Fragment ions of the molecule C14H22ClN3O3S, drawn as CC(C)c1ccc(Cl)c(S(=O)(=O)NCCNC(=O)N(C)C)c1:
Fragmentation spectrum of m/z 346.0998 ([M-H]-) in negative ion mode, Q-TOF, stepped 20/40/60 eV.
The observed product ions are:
strong (>30%): 301.0410 [C12H14ClN2O3S-] 232.0195 [C9H11ClNO2S-] 346.0994 [C14H21ClN3O3S-]
medium (5-30%): 77.9648 [NO2S-] 132.0816 168.0583
weak (<5%): 117.0581 116.0501
